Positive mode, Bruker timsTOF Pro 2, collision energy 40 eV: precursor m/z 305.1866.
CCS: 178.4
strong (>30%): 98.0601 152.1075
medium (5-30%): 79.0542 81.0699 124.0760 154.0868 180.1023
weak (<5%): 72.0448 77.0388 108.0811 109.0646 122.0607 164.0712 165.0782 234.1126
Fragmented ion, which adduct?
[M+H]+
Exact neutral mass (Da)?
304.1787
Give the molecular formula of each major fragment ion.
180.1023 C10H14NO2+, 165.0782 C9H11NO2+, 154.0868 C8H12NO2+, 152.1075 C9H14NO+, 124.0760 C7H10NO+, 98.0601 C5H8NO+, 81.0699 C6H9+, 79.0542 C6H7+
Peak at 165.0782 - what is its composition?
C9H11NO2+
Empirical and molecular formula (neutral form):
C17H24N2O3
Give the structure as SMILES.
COc1cc(NCCNC(=O)C2CC=CCC2)cc(OC)c1
